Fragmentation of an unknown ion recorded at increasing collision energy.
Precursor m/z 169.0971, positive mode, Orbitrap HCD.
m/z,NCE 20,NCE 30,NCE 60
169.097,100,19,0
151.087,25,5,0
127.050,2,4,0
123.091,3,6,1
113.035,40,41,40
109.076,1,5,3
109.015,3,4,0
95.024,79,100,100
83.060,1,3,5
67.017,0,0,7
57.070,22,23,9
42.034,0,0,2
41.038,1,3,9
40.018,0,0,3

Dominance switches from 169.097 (C8H13N2O2+) to 95.024 (C4H3N2O+) across the collision energy range.
1. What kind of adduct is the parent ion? [M+H]+
2. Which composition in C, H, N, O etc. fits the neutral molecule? C8H12N2O2
3. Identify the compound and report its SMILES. CCC(C)n1ccc(C(=O)O)n1
